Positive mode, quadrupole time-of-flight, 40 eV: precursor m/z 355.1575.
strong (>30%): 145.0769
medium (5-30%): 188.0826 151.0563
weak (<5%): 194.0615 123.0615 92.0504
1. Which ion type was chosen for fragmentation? [M+H]+
2. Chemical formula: C19H19FN4O2
3. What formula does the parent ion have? C19H20FN4O2+
4. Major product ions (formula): 151.0563 C9H8FO+
5. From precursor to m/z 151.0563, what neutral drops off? C10H12N4O
6. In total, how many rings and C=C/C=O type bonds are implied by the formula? 12
7. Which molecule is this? N-[(1S)-1-(1H-1,3-benzodiazol-2-yl)ethyl]-6-fluoro-2,3,4,5-tetrahydro-1,4-benzoxazepine-4-carboxamide
8. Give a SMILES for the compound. CC(NC(=O)N1CCOc2cccc(F)c2C1)c1nc2ccccc2[nH]1
